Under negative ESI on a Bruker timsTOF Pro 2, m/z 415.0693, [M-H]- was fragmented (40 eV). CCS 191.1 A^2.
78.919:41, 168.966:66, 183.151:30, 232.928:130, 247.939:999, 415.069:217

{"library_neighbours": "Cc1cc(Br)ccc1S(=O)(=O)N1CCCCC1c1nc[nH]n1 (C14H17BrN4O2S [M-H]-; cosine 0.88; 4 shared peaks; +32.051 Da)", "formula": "C17H25BrN2O3S", "fragments": "247.939 C7H7BrNO2S-, 232.928 C7H6BrO2S-, 183.151 C10H19N2O-, 168.966 C7H6Br-, 78.919 Br-", "diagnostic_ions": "78.919 = bromide", "smiles": "Cc1cc(Br)ccc1S(=O)(=O)NC(C)(C)C(=O)NCC1CCCC1"}
